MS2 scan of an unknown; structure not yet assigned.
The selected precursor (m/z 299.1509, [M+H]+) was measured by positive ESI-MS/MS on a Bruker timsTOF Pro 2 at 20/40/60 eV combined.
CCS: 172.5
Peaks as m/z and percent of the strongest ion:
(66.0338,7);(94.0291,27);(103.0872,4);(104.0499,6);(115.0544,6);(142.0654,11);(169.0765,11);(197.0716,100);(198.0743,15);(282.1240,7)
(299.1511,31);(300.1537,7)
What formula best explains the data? C16H18N4O2
Name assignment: 2-[N-ethyl-1-(4-methyl-2-phenylpyrimidin-5-yl)formamido]acetamide
Elucidated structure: CCN(CC(N)=O)C(=O)c1cnc(-c2ccccc2)nc1C
